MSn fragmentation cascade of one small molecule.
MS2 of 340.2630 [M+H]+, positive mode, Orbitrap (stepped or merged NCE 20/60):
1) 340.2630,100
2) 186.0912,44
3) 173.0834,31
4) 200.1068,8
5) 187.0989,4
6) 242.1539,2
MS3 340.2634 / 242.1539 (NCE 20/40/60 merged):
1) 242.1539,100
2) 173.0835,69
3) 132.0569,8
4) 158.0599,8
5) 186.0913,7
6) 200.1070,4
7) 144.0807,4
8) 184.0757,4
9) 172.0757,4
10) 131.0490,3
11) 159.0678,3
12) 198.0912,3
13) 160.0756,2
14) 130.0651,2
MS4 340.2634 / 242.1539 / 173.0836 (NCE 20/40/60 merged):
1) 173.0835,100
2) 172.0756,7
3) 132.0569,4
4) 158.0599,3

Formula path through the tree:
C23H34NO+, minus C7H14 gives C16H20NO+, minus C5H9 gives C11H11NO+
Formula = C23H33NO
Smiles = CCCCC=CCCCCCCCc1cc(=O)c2ccccc2n1C
Name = Evocarpine
